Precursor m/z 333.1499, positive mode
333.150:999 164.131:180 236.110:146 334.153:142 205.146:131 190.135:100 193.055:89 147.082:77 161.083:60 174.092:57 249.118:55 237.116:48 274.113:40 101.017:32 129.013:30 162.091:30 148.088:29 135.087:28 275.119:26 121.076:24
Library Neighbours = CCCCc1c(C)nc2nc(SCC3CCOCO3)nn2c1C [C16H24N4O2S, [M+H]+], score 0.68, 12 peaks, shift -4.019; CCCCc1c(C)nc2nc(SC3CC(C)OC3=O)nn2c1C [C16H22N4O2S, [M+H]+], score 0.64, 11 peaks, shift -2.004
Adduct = [M+H]+
Neutral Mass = 332.1419
Candidate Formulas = C15H20N6OS (+2.1 ppm), C19H24O3S (-6.0 ppm), C12H26FO7P (+7.8 ppm), C15H17FN6O2 (+8.8 ppm), C11H22F2N2O7 (+9.4 ppm); 53 CHNOPSFCl formulas within 10 ppm
Formula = C15H20N6OS
Smiles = CCCCc1c(C)nc2nc(SCc3nnc(C)o3)nn2c1C
Instrument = Bruker timsTOF Pro 2
Collision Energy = stepped 20/40/60 eV
Ccs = 182.2
